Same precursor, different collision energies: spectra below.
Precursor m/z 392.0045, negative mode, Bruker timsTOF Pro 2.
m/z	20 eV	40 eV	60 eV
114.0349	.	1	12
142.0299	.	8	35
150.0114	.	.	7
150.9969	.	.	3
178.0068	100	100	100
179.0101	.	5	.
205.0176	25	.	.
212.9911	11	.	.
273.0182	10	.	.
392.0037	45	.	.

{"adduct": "[M-H]-", "formula": "C15H12ClN5O2S2", "smiles": "n1(-c2cccc(Cl)c2)ccc(=O)c(C(=O)Nc2nnc(SCC)s2)n1"}
